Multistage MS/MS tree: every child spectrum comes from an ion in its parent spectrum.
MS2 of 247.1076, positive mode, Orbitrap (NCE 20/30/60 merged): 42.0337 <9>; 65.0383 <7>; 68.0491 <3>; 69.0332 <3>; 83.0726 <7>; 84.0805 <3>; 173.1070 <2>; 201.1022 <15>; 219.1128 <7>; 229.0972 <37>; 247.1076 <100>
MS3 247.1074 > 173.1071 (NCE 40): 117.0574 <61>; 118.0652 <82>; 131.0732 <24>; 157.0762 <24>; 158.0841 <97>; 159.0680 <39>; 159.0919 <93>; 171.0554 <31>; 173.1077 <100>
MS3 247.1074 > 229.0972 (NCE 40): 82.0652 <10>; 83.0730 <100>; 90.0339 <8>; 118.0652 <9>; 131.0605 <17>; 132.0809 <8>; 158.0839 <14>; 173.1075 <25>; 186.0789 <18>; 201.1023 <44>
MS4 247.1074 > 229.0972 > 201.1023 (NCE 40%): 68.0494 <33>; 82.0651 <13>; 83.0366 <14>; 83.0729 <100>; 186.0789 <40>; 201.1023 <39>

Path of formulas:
C13H15N2O3+ -(C2H2O3)-> C11H13N2+
C13H15N2O3+ -(H2O)-> C13H13N2O2+ -(CO)-> C12H13N2O+
1. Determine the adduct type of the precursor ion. [M+H]+
2. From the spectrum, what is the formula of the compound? C13H14N2O3
3. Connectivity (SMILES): c1(-n2nc(C)cc2C)cc(C(=O)O)ccc1OC
